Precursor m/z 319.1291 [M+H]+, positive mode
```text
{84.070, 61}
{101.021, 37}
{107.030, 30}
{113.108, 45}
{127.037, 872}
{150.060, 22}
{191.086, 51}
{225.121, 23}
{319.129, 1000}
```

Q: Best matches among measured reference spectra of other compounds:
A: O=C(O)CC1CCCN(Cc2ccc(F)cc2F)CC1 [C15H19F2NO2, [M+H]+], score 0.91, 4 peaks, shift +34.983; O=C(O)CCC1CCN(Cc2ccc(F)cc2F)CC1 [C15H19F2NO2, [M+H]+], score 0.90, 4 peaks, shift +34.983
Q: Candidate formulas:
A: C14H20F2N2O2S (+1.5 ppm), C8H23ClN6O3S (-7.1 ppm), C15H19N4O2P (-8.6 ppm), C12H19F5N2S (+9.2 ppm); 58 CHNOPSFCl formulas within 10 ppm
Q: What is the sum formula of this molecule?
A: C14H20F2N2O2S
Q: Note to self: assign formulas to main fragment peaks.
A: 127.037 C7H5F2+, 113.108 C6H13N2+
Q: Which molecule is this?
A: 1-[(2,4-difluorophenyl)methyl]-4-(2-methanesulfonylethyl)piperazine
Q: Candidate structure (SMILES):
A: CS(=O)(=O)CCN1CCN(Cc2ccc(F)cc2F)CC1
Q: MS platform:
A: Bruker timsTOF Pro 2
Q: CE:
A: stepped 20/40/60 eV
Q: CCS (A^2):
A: 164.7
